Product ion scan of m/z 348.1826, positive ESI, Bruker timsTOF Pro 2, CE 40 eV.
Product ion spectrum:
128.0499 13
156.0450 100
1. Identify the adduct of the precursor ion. [M+H]+
2. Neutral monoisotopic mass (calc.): 347.1746
3. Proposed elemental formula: C20H21N5O
4. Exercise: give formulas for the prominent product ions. 156.0450 C10H6NO+, 128.0499 C9H6N+
5. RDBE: 13
6. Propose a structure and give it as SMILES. c12cccnc1c(C(=O)N1CCC(Nc3ccc(C)nn3)CC1)ccc2
7. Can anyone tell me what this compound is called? 6-methyl-N-[1-(quinoline-8-carbonyl)piperidin-4-yl]pyridazin-3-amine
